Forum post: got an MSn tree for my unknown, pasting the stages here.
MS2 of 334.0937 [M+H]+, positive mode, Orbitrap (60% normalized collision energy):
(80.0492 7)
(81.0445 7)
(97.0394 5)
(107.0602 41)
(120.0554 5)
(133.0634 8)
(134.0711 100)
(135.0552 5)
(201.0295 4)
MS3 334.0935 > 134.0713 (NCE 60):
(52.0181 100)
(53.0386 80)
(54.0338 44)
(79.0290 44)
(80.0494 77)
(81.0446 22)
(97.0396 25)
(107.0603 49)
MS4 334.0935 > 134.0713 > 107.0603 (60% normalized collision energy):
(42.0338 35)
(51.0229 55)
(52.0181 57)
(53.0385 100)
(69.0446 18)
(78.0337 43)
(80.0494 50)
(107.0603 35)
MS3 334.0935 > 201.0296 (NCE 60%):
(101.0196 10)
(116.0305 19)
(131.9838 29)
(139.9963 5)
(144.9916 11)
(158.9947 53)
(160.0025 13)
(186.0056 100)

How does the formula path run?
C15H14F2N5S+ -(C8H6F2N2S)-> C7H8N3+ -(CHN)-> C6H7N2+
C15H14F2N5S+ -(C7H7N3)-> C8H7F2N2S+
What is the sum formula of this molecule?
C15H13F2N5S
Structure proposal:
CN(c1nc2c(F)cc(F)cc2s1)C1CN(c2cnccn2)C1
